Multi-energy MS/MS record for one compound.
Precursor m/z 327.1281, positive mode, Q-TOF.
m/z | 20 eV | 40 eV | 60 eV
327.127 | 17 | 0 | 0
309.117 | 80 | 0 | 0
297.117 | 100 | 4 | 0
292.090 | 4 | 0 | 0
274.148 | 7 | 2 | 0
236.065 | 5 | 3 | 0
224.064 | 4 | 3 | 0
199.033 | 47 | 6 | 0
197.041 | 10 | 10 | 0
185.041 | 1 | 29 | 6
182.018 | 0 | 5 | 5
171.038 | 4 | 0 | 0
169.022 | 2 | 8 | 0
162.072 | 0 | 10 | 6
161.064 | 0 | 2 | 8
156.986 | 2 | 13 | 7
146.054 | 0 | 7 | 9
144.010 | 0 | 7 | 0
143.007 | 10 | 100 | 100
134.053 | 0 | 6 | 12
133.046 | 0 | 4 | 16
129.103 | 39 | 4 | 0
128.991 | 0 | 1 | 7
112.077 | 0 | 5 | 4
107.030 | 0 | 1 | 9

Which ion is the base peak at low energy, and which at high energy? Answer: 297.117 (C15H19ClFN2O+) and 143.007 (C7H5ClF+), respectively.
Note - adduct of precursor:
[M+H]+
Label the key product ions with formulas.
309.117 C16H19ClFN2O+; 297.117 C15H19ClFN2O+; 199.033 C10H9ClFO+; 162.072 C10H9FN+; 156.986 C7H3ClFO+; 143.007 C7H5ClF+; 134.053 C9H7F+; 133.046 C9H6F+
Empirical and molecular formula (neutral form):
C16H20ClFN2O2
What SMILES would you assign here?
CCN1CCC(NC2CCOC2c2ccc(Cl)c(F)c2)C1=O
